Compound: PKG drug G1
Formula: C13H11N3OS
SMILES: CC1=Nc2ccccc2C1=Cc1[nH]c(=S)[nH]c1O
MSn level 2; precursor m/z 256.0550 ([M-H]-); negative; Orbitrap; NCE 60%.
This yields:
41.9981	15
57.9752	100
130.0658	10	C9H8N-
181.0765	4
